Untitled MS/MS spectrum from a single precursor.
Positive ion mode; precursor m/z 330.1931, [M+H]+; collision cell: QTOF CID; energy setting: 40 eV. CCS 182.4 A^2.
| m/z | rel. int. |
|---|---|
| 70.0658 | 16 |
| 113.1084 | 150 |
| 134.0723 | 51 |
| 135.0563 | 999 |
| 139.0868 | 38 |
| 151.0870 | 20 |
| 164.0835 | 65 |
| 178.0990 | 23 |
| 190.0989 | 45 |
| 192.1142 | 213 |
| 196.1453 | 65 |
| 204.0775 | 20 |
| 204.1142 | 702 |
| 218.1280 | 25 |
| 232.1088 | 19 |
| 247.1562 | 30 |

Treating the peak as [M+H]+ leaves a neutral of 330.1931 - 1.0073 = 329.1858 Da.
Formula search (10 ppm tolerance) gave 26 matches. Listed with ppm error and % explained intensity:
C14H24FN5O3 -1.5 ppm, 99%
C17H23N5O2 +2.0 ppm, 100%
C12H24ClN9 +4.6 ppm, 99%
Fragments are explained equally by C17H23N5O2 and C12H24ClN9; identified formula C17H23N5O2 (+2.0 ppm, RDBE 9).
Fragments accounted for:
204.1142 C11H14N3O+, loss of C6H10N2O
196.1453 C10H18N3O+, loss of C7H6N2O
192.1142 C10H14N3O+, loss of C7H10N2O
190.0989 C10H12N3O+, loss of C7H12N2O
164.0835 C8H10N3O+, loss of C9H14N2O
139.0868 C7H11N2O+, loss of C10H13N3O
135.0563 C7H7N2O+, loss of C10H17N3O
134.0723 C7H8N3+, loss of C10H16N2O2
113.1084 C6H13N2+, loss of C11H11N3O2
Pieces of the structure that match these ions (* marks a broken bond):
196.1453 *N1CCCN(CC(=O)NCC#C)CC1
192.1142 *N1CCCN(CC(=O)NCC#C)CC1
135.0563 *C(=O)c1n[nH]c2c1CCC2
113.1084 *CN1CCCN(*)CC1
Answer: C17H23N5O2, C#CCNC(=O)CN1CCCN(C(=O)c2n[nH]c3c2CCC3)CC1
